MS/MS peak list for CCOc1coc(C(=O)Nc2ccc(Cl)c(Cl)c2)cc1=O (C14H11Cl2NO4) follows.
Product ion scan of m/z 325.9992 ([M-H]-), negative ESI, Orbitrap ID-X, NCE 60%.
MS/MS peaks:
139.039 9
110.000 100
82.005 75
